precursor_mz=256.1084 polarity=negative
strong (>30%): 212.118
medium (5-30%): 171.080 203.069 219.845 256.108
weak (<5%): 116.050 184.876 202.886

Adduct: [M-H]-
Neutral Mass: 257.1164
Formula: C14H15N3O2
Fragments: 212.118 C13H14N3-; 171.080 C10H9N3-
Neutral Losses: CO2 (carbon dioxide) to 212.118
Smiles: C1CC(C(=O)O)Cn2c1nnc2-c1cccc(C)c1
Instrument: Orbitrap ID-X
Collision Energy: NCE 20/30/60 merged
